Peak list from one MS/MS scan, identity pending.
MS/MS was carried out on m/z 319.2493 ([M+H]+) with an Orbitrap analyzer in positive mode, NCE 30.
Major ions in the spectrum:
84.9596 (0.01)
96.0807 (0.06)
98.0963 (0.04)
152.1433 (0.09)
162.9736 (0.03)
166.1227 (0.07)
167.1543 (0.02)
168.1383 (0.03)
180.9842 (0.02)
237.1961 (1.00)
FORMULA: C18H30N4O
SMILES: Cc1nccn1CCCC(=O)N1CCC(CN2CCCC2)CC1
